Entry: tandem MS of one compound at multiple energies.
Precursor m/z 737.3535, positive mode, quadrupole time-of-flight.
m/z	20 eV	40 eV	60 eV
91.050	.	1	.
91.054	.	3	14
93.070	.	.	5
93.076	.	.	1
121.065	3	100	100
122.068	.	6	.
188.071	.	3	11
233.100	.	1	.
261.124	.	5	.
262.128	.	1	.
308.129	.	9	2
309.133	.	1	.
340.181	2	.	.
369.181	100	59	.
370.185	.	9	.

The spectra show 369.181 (C21H25N2O4+) as the strongest signal at low energy, with 121.065 (C8H9O+) taking its place at high energy.
1. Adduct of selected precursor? [2M+H]+
2. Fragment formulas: 369.181 C21H25N2O4+; 188.071 C11H10NO2+; 121.065 C8H9O+; 91.054 C7H7+
3. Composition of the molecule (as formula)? C21H24N2O4
4. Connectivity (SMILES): C(c1ccccc1OC)N(CCO)C(=O)c1ccc2c(c1)NC(=O)C2(C)C
